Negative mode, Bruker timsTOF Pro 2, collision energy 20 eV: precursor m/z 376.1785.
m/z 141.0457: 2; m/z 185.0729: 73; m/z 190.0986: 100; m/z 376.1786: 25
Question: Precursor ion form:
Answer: [M-H]-
Question: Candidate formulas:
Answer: C15H29Cl2N7 (-1.0 ppm), C21H23N5O2 (+1.6 ppm), C15H28ClN5O4 (+7.4 ppm), C26H23N3 (-9.1 ppm); 61 CHNOPSFCl formulas within 10 ppm
Question: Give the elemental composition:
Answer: C21H23N5O2
Question: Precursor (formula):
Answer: C21H22N5O2-
Question: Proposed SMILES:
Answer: O=C(c1cc2ccccc2[nH]1)N1CCOC(c2ccnc(N3CCCC3)n2)C1
Question: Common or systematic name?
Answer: 2-{2-[2-(pyrrolidin-1-yl)pyrimidin-4-yl]morpholine-4-carbonyl}-1H-indole
